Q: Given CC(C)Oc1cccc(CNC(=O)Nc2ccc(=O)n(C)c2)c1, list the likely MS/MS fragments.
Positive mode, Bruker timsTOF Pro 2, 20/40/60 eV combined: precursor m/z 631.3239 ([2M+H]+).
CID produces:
        mass          int   Annotation
    125.0700            4     C6H9N2O+
    149.0962            7     C10H13O+
    151.0500           45    C7H7N2O2+
    274.1189            5  C14H16N3O3+
    316.1655          100  C17H22N3O3+
CCS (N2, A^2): 237.2
